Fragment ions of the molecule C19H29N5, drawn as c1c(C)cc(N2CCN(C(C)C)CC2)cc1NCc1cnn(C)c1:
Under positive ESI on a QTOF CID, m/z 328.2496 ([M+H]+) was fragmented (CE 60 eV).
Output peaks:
strong (>30%): 95.061
medium (5-30%): 134.084 148.100 149.108 243.161
weak (<5%): 107.074 120.082 121.089 135.093 147.092 161.108 192.150
